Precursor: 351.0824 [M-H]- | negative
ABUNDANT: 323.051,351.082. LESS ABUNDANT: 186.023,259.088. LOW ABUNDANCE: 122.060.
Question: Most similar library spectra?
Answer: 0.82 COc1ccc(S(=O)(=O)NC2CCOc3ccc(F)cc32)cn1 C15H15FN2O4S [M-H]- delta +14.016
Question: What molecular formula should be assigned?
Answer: C16H17FN2O4S
Question: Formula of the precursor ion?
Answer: C16H16FN2O4S-
Question: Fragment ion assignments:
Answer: 323.051 C14H12FN2O4S-, 186.023 C7H8NO3S-
Question: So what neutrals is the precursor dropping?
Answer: C2H4 (ethylene) to 323.051
Question: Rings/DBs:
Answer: 9
Question: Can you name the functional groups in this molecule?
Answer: sulfonamide, benzene ring, pyridine, aryl fluoride
Question: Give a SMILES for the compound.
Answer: CCOc1ccc(S(=O)(=O)NC2CCOc3ccc(F)cc32)cn1
Question: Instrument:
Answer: Bruker timsTOF Pro 2
Question: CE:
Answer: 20 eV
Question: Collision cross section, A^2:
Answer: 190.7
